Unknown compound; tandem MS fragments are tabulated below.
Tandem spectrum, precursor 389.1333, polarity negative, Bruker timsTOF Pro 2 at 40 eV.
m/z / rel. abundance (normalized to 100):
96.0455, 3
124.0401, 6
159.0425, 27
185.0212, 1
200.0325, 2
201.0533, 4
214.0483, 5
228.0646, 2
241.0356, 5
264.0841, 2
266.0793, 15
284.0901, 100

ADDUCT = [M+HCOO]-
FORMULA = C16H19F3N2O3
NAME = 2-{3-hydroxy-1-[2-methyl-4-(trifluoromethyl)benzoyl]piperidin-3-yl}acetamide
SMILES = Cc1cc(C(F)(F)F)ccc1C(=O)N1CCCC(O)(CC(N)=O)C1
